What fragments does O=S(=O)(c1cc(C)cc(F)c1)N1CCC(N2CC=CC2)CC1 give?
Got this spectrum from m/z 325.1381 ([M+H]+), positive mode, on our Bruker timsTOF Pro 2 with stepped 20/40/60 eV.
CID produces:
Mass	Rel. Int.	label
82.0652	3	C5H8N+
83.0293	12
109.0452	100	C7H6F+
137.0516	3
173.0075	30	C7H6FO2S+
202.0341	16	C8H9FNO2S+
256.0807	15	C12H15FNO2S+
325.1385	84	C16H22FN2O2S+
